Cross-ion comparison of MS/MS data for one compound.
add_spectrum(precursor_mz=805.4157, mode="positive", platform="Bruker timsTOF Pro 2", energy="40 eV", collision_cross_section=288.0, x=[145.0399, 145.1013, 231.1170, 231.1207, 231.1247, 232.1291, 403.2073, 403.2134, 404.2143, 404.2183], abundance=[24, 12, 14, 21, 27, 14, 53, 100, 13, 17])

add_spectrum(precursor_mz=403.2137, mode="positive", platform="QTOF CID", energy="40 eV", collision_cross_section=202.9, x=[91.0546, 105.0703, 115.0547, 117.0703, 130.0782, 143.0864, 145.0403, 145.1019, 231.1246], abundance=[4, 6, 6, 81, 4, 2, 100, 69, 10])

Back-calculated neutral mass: 402.2042 from 805.4157 as [2M+H]+, 402.2064 from 403.2137 as [M+H]+.
- What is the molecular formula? C24H26N4O2
- Formula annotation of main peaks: from the [2M+H]+ precursor, 403.2134 C24H27N4O2+, 231.1247 C12H15N4O+, 145.1013 C11H13+, 145.0399 C8H5N2O+
- What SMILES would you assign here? c1cc(C(=O)N2CCN(C(=O)C3(c4ccccc4C)CCC3)CC2)cc2nc[nH]c12
- Common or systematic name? 5-{4-[1-(2-methylphenyl)cyclobutanecarbonyl]piperazine-1-carbonyl}-1H-1,3-benzodiazole
